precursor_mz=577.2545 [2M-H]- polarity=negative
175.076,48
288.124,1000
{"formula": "C16H19NO4", "fragments": "288.124 C16H18NO4-", "groups": "carboxylic acid; amide; benzene ring; morpholine", "smiles": "Cc1ccccc1C1CC1C(=O)N1CCOCC1C(=O)O", "instrument": "Bruker timsTOF Pro 2", "collision_energy": "20 eV", "ccs": "229.7"}
